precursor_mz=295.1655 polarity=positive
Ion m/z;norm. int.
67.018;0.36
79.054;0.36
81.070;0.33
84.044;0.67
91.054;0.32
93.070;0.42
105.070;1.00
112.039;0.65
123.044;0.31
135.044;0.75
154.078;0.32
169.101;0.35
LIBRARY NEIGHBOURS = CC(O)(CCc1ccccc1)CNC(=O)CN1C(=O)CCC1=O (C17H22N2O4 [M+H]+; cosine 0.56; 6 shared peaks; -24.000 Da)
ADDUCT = [M+NH4]+
FORMULA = C15H19NO4
FRAGMENTS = 135.044 C8H7O2+; 105.070 C8H9+; 84.044 C4H6NO+
RDBE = 7
GROUPS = lactone, amide, ketone
SMILES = CC(=CC(=O)CC12C(=O)OC3(C)CCC1CC32)C(N)=O
NAME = Pinthunamide
INSTRUMENT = Orbitrap ID-X
COLLISION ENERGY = NCE 60%
